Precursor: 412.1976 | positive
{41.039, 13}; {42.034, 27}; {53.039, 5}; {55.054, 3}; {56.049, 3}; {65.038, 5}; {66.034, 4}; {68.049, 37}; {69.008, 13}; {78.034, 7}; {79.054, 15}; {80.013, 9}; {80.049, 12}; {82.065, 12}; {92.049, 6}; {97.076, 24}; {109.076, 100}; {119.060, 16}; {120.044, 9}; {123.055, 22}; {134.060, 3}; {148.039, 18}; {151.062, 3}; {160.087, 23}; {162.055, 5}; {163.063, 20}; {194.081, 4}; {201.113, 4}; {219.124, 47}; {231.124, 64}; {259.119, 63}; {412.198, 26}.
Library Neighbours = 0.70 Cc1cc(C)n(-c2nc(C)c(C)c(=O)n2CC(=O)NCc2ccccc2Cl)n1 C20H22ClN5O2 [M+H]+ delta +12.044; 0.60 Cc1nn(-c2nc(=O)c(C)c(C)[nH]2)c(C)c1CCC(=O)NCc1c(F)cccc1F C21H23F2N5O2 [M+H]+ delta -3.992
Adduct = [M+H]+
Candidate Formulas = C17H30FNO9 (-0.3 ppm), C21H25N5O4 (-0.8 ppm), C14H22F5N9 (-3.7 ppm); 46 CHNOPSFCl formulas within 5 ppm
Formula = C21H25N5O4
Precursor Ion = C21H26N5O4+
Fragments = 259.119 C13H15N4O2+, 231.124 C12H15N4O+, 219.124 C11H15N4O+, 109.076 C6H9N2+, 42.034 C2H4N+
Groups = amide; methoxy; benzene ring; pyrazole; pyrimidine
Smiles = COc1ccc(NC(=O)Cn2c(-n3nc(C)cc3C)nc(C)c(C)c2=O)c(OC)c1
Instrument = Orbitrap ID-X, MSn scans merged into one pseudo-MS2
Collision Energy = stepped or merged NCE 20/30/40/60
